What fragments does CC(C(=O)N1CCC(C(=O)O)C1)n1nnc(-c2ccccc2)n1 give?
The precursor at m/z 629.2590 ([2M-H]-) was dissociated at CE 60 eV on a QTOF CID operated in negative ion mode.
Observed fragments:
S, > 30 %: 242.1294, 188.0831, 114.0567, 145.0524, 135.0565, 258.1137, 314.1262, 286.1197 | M, 5–30 %: 214.1234, 117.0462, 173.0830, 133.0657, 120.0468, 147.0577 | W, ≤ 5 %: 160.0756, 95.0613, 119.0510, 168.0665
Ion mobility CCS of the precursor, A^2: 247.8
